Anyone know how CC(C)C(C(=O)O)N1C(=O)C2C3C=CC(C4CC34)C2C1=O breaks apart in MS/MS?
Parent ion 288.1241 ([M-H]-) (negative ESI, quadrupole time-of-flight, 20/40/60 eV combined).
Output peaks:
strong (>30%): 288.1243 244.1346 188.0719 109.0171 96.0093
medium (5-30%): 201.0799 152.0720
weak (<5%): 174.0927
